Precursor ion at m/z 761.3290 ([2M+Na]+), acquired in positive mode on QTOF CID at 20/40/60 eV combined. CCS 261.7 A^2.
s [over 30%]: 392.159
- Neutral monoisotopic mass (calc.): 369.1689
- what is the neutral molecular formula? C20H23N3O4
